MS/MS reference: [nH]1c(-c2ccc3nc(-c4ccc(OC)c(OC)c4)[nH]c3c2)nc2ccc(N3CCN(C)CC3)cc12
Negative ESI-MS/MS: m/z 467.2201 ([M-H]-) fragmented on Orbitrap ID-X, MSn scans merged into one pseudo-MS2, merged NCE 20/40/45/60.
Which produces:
325.0954:3
338.1032:5 (C20H12N5O-)
350.1030:7 (C21H12N5O-)
381.1819:9 (C23H21N6-)
409.1766:64 (C24H21N6O-)
423.1922:6 (C25H23N6O-)
437.1714:66 (C25H21N6O2-)
451.1872:9 (C26H23N6O2-)
452.1948:8 (C26H24N6O2-)
467.2182:100 (C27H27N6O2-)
